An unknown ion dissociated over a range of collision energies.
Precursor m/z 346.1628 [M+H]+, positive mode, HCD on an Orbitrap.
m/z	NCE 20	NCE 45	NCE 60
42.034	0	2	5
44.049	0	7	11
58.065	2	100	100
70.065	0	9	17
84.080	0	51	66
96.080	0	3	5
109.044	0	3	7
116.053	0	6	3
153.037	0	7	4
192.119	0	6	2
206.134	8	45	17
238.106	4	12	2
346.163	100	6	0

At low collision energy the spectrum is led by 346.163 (C20H25FNOS+); at high energy, 58.065 (C3H8N+) takes over.
formula	C20H24FNOS
name	4-({[4-(4-fluorophenyl)-1-methyl-3-piperidinyl]methyl}sulfanyl)phenyl methyl ether
smiles	COc1ccc(SCC2CN(C)CCC2c2ccc(F)cc2)cc1
